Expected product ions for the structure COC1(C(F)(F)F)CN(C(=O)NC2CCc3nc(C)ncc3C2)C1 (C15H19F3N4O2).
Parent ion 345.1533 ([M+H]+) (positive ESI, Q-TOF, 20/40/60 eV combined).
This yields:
(345.1543 : 1.000) [C15H20F3N4O2+]|(190.0980 : 0.519) [C10H12N3O+]|(147.0922 : 0.955) [C9H11N2+]|(145.0764 : 0.159) [C9H9N2+]|(132.0685 : 0.026) [C8H8N2+]|(106.0654 : 0.091) [C7H8N+]|(79.0544 : 0.088)|(77.0388 : 0.052)
